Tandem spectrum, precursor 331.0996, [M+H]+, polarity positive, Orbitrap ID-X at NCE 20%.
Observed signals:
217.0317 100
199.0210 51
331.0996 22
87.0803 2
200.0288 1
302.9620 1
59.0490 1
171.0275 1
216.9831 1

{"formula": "C18H18O4S", "fragments": "217.0317 C12H9O2S+; 199.0210 C12H7OS+", "smiles": "CCOC(=O)C(C)(C)Oc1cccc2c3ccccc3[s+]([O-])c12"}
